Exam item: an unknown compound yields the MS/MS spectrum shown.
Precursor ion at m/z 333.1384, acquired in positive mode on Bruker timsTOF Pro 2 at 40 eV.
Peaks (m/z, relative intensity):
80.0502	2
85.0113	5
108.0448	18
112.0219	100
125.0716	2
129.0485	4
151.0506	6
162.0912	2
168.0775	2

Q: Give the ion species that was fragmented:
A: [M+H]+
Q: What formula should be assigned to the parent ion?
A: C16H21N4O2S+
Q: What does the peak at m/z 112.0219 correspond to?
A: C5H6NS+
Q: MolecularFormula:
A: C16H20N4O2S
Q: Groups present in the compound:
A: urea; pyridine; thiazole
Q: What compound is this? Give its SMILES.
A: CC(NC(=O)NCc1ccc(OCC2CC2)nc1)c1cscn1
